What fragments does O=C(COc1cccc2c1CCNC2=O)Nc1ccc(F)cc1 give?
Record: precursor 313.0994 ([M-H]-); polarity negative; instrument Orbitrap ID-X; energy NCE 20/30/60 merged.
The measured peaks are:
# tall, 30-100%
162.0552, 255.0931, 313.0986
# medium, 5-30%
147.0319, 41.9980
# short, 0-5%
202.0501, 111.0246, 119.0496
